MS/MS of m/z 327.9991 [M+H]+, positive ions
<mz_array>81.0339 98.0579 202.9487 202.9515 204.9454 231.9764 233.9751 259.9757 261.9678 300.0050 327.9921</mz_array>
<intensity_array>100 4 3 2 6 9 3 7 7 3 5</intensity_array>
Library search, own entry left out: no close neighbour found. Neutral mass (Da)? 326.9906. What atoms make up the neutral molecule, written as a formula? C13H11BrFNO3. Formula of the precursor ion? C13H12BrFNO3+. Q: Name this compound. 2-(4-bromo-2-fluorophenoxy)-N-[(furan-2-yl)methyl]acetamide. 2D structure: O(CC(=O)NCc1ccco1)c1ccc(Br)cc1F. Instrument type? Bruker timsTOF Pro 2. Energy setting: 20 eV. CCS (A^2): 164.6.
